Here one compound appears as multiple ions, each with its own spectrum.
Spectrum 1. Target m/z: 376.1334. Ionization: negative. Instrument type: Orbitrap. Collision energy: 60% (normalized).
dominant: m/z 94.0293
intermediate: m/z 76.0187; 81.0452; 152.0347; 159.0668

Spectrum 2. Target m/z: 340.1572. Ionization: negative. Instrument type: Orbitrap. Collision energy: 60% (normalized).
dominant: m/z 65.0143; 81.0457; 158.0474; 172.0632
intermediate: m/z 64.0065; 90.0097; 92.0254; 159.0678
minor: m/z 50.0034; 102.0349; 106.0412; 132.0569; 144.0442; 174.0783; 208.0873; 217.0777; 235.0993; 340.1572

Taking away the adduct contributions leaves 341.1640 from 376.1334 as [M+Cl]-, 341.1645 from 340.1572 as [M-H]-.
What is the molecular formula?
C21H19N5
Determine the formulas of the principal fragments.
from the [M+Cl]- precursor, 81.0452 C4H5N2-
Top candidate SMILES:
c1cccc(C(Nc2cc(-n3ccnc3C)ncn2)c2ccccc2)c1
Name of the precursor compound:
N-(diphenylmethyl)-6-(2-methyl-1H-imidazol-1-yl)pyrimidin-4-amine
